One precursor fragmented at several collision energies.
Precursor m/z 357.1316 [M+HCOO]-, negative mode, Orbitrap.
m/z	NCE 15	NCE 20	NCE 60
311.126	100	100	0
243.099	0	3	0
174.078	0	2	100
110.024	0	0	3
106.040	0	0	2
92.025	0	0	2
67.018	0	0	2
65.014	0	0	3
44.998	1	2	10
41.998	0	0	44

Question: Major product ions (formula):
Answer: 311.126 C15H15N6O2-; 41.998 CNO-
Question: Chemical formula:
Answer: C15H16N6O2
Question: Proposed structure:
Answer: Cc1nccn1-c1cc(NCCNC(=O)c2ccco2)ncn1
